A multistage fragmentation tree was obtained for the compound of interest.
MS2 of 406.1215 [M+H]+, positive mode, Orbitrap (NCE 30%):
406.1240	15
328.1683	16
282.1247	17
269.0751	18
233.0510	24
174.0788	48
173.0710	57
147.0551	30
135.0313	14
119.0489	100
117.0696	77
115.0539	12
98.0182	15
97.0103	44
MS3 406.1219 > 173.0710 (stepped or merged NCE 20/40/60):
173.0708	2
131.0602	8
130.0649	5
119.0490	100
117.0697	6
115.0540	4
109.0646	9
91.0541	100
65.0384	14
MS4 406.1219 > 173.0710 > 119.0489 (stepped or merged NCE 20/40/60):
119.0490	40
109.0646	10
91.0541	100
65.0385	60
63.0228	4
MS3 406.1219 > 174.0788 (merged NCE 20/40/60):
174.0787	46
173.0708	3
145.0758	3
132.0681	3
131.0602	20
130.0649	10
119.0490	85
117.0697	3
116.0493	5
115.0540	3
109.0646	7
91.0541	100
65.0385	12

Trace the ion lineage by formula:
C22H20N3O3S+ -(C12H11NO2S)-> C10H9N2O+ -(C2H2N2)-> C8H7O+
C22H20N3O3S+ -(C12H10NO2S)-> C10H10N2O+
Which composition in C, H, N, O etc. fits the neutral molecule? C22H19N3O3S. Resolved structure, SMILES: Cc1ccccc1-c1nnc(COc2ccc(NC(=O)Cc3cccs3)cc2)o1. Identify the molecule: N-(4-{[5-(2-METHYLPHENYL)-1,3,4-OXADIAZOL-2-YL]METHOXY}PHENYL)-2-(THIOPHEN-2-YL)ACETAMIDE.
